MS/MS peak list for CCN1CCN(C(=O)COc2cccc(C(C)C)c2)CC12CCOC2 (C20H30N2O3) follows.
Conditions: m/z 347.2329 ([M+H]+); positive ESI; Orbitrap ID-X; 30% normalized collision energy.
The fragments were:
    m/z 72.0804 (I 4) <C4H10N+>
    m/z 83.0487 (I 100) <C5H7O+>
    m/z 113.0831 (I 4) <C6H11NO+>
    m/z 128.1066 (I 15) <C7H14NO+>
    m/z 144.1381 (I 5) <C8H18NO+>
    m/z 248.1646 (I 28) <C15H22NO2+>
    m/z 302.1754 (I 8) <C18H24NO3+>
    m/z 347.2333 (I 12) <C20H31N2O3+>
